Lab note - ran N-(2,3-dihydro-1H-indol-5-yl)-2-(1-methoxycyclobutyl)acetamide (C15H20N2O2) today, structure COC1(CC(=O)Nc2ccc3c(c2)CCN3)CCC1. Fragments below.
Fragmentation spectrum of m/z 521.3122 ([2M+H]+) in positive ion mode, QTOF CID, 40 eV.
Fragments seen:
133.0760 7 C8H9N2+
135.0920 5 C8H11N2+
147.0916 2 C9H11N2+
161.0703 8 C9H9N2O+
186.0789 2 C11H10N2O+
187.1240 5 C12H15N2+
229.1336 100 C14H17N2O+
261.1598 74 C15H21N2O2+
